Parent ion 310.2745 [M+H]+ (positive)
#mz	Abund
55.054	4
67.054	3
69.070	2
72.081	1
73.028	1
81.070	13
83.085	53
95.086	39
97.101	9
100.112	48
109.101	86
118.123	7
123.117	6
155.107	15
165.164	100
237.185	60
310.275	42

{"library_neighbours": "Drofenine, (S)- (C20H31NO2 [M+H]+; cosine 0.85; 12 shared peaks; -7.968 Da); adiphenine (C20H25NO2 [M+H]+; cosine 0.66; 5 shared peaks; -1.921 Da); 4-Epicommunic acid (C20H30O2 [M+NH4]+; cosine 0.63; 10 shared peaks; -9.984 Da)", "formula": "C19H35NO2", "precursor_ion": "C19H36NO2+", "fragments": "237.185 C15H25O2+, 165.164 C12H21+, 109.101 C8H13+", "class": "Carboxylic acid derivatives", "smiles": "CCN(CC)CCOC(=O)C1(C2CCCCC2)CCCCC1", "name": "dicyclomine", "instrument": "Orbitrap ID-X", "collision_energy": "NCE 30%"}
